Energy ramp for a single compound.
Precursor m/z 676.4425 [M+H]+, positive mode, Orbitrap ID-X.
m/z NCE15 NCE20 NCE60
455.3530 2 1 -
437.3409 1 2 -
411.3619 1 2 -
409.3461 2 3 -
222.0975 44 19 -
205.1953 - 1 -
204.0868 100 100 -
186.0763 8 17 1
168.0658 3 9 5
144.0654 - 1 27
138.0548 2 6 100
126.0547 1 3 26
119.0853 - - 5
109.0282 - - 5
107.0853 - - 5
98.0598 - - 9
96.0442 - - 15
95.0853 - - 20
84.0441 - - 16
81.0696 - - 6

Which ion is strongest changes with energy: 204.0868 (C8H14NO5+) at the low end, 138.0548 (C7H8NO2+) at the high end.
Question: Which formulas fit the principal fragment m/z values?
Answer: 222.0975 C8H16NO6+; 204.0868 C8H14NO5+; 186.0763 C8H12NO4+; 144.0654 C6H10NO3+; 138.0548 C7H8NO2+; 126.0547 C6H8NO2+; 96.0442 C5H6NO+; 95.0853 C7H11+
Question: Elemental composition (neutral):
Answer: C38H61NO9
Question: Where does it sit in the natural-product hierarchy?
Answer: Terpenoids > Triterpenoids
Question: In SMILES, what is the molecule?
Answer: CC(=O)NC1C(OC2CCC3(C)C(CCC4(C)C3CC=C3C5CC(C)(C)CCC5(C(=O)O)C(O)CC34C)C2(C)C)OC(CO)C(O)C1O
